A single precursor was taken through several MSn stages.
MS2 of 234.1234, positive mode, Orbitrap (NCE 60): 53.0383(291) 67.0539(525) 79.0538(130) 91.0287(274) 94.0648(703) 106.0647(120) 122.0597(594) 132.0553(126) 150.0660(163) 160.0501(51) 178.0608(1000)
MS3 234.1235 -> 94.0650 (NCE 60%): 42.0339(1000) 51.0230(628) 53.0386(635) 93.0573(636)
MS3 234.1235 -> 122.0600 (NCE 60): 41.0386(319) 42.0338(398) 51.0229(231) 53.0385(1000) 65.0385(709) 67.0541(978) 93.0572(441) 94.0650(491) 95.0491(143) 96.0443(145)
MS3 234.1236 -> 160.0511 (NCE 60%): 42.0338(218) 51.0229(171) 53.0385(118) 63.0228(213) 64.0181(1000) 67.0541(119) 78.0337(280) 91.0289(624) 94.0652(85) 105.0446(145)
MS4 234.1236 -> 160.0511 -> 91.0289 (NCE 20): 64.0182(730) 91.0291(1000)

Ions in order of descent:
C12H16N3O2+ -(C4H10O)-> C8H6N3O+
- Ion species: [M+H]+
- what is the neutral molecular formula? C12H15N3O2
- Report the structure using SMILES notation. n1cc2c(C(=O)O)cc(C)nc2n1C(C)CC
- Putative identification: 1-(butan-2-yl)-6-methyl-1H-pyrazolo[3,4-b]pyridine-4-carboxylic acid
